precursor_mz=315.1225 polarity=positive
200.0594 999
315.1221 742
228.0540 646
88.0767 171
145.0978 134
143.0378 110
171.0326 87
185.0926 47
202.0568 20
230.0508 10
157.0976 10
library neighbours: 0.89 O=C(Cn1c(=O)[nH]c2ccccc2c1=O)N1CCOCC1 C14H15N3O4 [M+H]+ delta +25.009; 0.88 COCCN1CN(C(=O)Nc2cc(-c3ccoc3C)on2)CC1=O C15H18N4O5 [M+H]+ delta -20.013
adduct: [M+H]+
formula: C13H19ClN4O3
neutral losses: C4H9NO (morpholine) to 228.0540
smiles: N1(C(=O)CNC(=O)Cn2nc(C)c(Cl)c2C)CCOCC1
instrument: Bruker timsTOF Pro 2
collision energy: 20 eV
ccs: 171.6
